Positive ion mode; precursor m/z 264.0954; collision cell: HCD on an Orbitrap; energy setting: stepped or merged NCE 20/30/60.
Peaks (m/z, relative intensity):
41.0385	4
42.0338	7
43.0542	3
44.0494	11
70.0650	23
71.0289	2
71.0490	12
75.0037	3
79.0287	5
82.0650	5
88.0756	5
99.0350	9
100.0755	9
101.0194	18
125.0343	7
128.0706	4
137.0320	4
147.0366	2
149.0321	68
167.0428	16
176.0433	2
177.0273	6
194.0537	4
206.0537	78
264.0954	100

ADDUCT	[M+H]+
FORMULA	C10H12F3N3O2
FRAGMENTS	206.0537 C7H7F3N3O+, 149.0321 C5H4F3N2+, 70.0650 C4H8N+
SMILES	O=C(Cn1ccc(C(F)(F)F)n1)N1CC(CO)C1
